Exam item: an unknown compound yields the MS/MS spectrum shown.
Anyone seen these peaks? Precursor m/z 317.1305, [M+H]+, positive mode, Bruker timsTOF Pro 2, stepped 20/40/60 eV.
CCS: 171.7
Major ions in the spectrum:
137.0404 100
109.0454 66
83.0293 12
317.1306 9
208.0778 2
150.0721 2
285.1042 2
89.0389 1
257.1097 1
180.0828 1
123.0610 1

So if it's [M+H]+, the molecule itself is 317.1305 - 1.0073 = 316.1232 Da.
Elemental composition C17H17FN2O3 (+2.9 ppm, RDBE 10), picked from 55 formulas within 10 ppm.
Subformula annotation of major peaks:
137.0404 C8H6FO+, loss of C9H12N2O2
109.0454 C7H6F+, loss of C10H12N2O3; fluorobenzyl
The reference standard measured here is methyl 2-[1-(3-fluoro-5-methylphenyl)-N-(6-methylpyridin-2-yl)formamido]acetate, C17H17FN2O3, COC(=O)CN(C(=O)c1cc(C)cc(F)c1)c1cccc(C)n1.
